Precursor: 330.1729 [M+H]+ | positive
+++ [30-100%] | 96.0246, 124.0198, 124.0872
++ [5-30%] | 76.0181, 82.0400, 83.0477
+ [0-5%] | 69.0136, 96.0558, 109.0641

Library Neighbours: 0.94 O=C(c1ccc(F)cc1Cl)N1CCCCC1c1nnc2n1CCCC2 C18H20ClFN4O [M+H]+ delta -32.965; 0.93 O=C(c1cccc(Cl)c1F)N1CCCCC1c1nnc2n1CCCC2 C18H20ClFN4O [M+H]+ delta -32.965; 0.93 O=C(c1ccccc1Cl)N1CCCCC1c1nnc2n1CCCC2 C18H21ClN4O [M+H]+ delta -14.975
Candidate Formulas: C14H29F2NOS2 (-0.7 ppm), C17H20FN5O (+1.3 ppm), C16H27NO4S (-1.4 ppm), C13H26ClF2N3O2 (-7.7 ppm), C11H25ClFN5O3 (+8.0 ppm); 35 CHNOPSFCl formulas within 10 ppm
Formula: C17H20FN5O
Fragments: 124.0872 C6H10N3+, 124.0198 C6H3FNO+, 96.0246 C5H3FN+, 82.0400 C3H4N3+, 76.0181 C5H2N+
Smiles: O=C(c1ccncc1F)N1CCCCC1c1nnc2n1CCCC2
Name: 3-fluoro-4-(2-{5H,6H,7H,8H-[1,2,4]triazolo[4,3-a]pyridin-3-yl}piperidine-1-carbonyl)pyridine
Instrument: Bruker timsTOF Pro 2
Collision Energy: 60 eV
Ccs: 175.8
